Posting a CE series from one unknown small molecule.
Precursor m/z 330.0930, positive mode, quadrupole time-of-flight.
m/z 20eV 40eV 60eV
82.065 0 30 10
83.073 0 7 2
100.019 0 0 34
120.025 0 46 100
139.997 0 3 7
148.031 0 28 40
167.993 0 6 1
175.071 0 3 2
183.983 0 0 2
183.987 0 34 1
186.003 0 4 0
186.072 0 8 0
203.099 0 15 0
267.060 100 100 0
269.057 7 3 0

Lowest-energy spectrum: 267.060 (C12H12FN2O2S+) on top. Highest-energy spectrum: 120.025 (C7H3FN+) on top.
Which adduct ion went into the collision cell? [M+NH4]+. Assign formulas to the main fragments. 267.060 C12H12FN2O2S+; 183.987 C7H3FNO2S+; 120.025 C7H3FN+; 82.065 C5H8N+. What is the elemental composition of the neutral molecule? C13H13FN2O4S. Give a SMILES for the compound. c1cc(F)c(C#N)c(S(=O)(=O)N2CCCC2(C)C(=O)O)c1. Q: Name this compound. (2R)-1-(2-cyano-3-fluorobenzenesulfonyl)-2-methylpyrrolidine-2-carboxylic acid.
